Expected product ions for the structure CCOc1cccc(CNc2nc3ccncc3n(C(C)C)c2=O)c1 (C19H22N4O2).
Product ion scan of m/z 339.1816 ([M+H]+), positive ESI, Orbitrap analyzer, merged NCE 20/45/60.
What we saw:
strong (over 30%):
135.080 [C9H11O+] 297.135 [C16H17N4O2+] 339.181 [C19H23N4O2+]
medium (5 to 30%):
79.054 [C6H7+] 91.054 [C7H7+] 105.069 [C8H9+] 107.049 [C7H7O+]
weak (up to 5%):
107.085 [C8H11+] 136.050 268.095 [C14H12N4O2+]
